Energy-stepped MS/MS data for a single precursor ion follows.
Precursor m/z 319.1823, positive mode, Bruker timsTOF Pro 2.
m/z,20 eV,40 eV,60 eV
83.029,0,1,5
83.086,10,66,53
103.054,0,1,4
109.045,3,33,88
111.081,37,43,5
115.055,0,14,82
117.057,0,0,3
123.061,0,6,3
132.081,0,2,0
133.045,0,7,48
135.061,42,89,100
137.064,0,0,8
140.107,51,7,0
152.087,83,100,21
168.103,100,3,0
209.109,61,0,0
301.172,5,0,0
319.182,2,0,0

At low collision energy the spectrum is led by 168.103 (C9H14NO2+); at high energy, 135.061 (C9H8F+) takes over.
Q: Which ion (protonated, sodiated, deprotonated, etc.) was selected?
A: [M+H]+
Q: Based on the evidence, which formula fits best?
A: C18H23FN2O2
Q: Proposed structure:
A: O=C(CC1CCCC1)NCC(=O)NC1CC1c1ccc(F)cc1
